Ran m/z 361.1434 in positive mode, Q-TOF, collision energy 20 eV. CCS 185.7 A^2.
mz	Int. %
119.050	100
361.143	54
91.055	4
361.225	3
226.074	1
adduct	[M+H]+
formula	C18H21ClN4O2
groups	amide, benzene ring, piperidine, aryl chloride
smiles	Cc1ccccc1C(=O)NC1CCN(c2cnn(C)c(=O)c2Cl)CC1
name	N-[1-(5-chloro-1-methyl-6-oxo-1,6-dihydropyridazin-4-yl)piperidin-4-yl]-2-methylbenzamide
